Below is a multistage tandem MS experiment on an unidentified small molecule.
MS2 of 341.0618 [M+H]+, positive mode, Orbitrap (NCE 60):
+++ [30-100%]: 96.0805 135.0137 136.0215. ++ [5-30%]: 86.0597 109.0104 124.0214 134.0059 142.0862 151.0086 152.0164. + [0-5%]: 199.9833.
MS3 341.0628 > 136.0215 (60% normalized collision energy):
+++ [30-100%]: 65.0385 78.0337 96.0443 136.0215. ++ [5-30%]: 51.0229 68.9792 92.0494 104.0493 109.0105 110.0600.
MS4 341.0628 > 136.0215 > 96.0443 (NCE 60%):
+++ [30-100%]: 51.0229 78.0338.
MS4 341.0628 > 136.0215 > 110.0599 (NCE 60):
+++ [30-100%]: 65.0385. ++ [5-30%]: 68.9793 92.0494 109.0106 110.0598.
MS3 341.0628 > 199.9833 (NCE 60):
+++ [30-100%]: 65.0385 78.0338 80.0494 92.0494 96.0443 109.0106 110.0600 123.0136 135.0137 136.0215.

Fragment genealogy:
C14H17N2O4S2+ -(C7H11NO4S)-> C7H6NS+
C14H17N2O4S2+ -(C7H11NO2)-> C7H6NO2S2+
{"formula": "C14H16N2O4S2", "smiles": "CCC1C(C(=O)O)CCN1S(=O)(=O)c1cnc2ccsc2c1", "name": "2-ethyl-1-{thieno[3,2-b]pyridine-6-sulfonyl}pyrrolidine-3-carboxylic acid"}
